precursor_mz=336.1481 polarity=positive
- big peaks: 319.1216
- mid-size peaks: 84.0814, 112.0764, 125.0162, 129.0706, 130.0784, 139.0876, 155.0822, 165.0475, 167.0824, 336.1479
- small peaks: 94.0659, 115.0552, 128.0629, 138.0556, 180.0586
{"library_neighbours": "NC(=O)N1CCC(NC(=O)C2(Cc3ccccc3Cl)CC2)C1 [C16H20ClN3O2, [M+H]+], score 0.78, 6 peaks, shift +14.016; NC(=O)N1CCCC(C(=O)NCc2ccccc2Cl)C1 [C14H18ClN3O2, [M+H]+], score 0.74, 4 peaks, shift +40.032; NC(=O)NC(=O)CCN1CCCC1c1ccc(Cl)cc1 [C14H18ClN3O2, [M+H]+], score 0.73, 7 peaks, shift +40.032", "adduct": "[M+H]+", "candidate_formulas": "C17H22ClN3O2 (+2.3 ppm), C15H18F5N3 (-3.8 ppm), C10H16F3N9O (-6.5 ppm); 49 CHNOPSFCl formulas within 10 ppm", "formula": "C17H22ClN3O2", "fragments": "319.1216 C17H20ClN2O2+; 165.0475 C10H10Cl+; 130.0784 C10H10+; 129.0706 C10H9+; 84.0814 C5H10N+", "smiles": "NC(=O)N1CCCC(C(=O)N2CCCC2c2ccccc2Cl)C1", "instrument": "Bruker timsTOF Pro 2", "collision_energy": "20/40/60 eV combined", "ccs": "174.2"}
